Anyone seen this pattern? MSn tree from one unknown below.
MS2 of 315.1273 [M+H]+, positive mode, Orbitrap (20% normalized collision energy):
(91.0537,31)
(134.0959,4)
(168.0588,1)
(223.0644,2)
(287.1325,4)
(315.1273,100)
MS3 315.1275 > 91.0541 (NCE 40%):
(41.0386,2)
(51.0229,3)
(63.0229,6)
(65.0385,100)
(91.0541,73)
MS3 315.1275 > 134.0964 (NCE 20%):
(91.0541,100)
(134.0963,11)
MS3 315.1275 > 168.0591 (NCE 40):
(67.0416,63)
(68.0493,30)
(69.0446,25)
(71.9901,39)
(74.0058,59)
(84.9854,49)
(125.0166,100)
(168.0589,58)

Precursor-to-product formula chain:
C16H19N4OS+ -(C9H12N4OS)-> C7H7+
C16H19N4OS+ -(C7H7N3OS)-> C9H12N+
C16H19N4OS+ -(C9H9NO)-> C7H10N3S+
1. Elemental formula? C16H18N4OS
2. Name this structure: 1-benzyl-4-(5-cyclopropyl-1,3,4-thiadiazol-2-yl)piperazin-2-one
3. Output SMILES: O=C1CN(c2nnc(C3CC3)s2)CCN1Cc1ccccc1
